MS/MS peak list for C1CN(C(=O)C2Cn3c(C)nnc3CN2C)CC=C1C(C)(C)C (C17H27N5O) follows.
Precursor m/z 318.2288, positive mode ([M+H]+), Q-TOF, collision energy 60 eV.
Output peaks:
mz,intensity,formula
151.098,100,C7H11N4+
149.083,22,C7H9N4+
134.072,21,C7H8N3+
125.083,5,C5H9N4+
124.112,8,C8H14N+
122.072,6,C6H8N3+
110.072,82,C5H8N3+
109.089,7,C7H11N+
108.081,4,C7H10N+
98.071,4,C4H8N3+
97.064,10,C6H9O+
96.056,13,C4H6N3+
94.053,12,C5H6N2+
93.045,5,C5H5N2+
84.056,29,C3H6N3+
83.061,21,C4H7N2+
82.066,16,C5H8N+
81.070,10,C6H9+
79.055,7,C6H7+
69.045,9,C3H5N2+
CCS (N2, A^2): 183.9
